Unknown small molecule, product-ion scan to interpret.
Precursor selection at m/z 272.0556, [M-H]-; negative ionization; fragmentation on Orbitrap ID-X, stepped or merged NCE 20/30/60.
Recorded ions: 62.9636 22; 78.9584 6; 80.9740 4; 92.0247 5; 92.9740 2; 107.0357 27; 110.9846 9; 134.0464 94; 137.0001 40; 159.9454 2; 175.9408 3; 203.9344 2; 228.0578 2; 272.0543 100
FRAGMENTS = 110.9846 CH4O4P-, 78.9584 O3P-, 62.9636 O2P-
FORMULA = C8H12N5O4P
CLASS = Organoheterocyclic compounds > Imidazopyrimidines > Purines and purine derivatives
SMILES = c1(N)ncnc2c1ncn2CCOCP(=O)(O)O
NAME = Adefovir
